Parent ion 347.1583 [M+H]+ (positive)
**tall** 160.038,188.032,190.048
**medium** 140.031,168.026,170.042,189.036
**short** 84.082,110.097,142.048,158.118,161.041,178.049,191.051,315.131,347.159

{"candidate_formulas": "C16H21F3N2O3 (+1.7 ppm), C21H27ClS (-3.4 ppm), C12H28FN2O4PS (+5.4 ppm), C22H19FN2O (+8.3 ppm); 65 CHNOPSFCl formulas within 10 ppm", "formula": "C16H21F3N2O3", "smiles": "COCC1CN(C(=O)c2ccc(C(F)(F)F)nc2C)CC(C)(C)O1", "instrument": "Bruker timsTOF Pro 2", "collision_energy": "40 eV", "ccs": "178.9"}
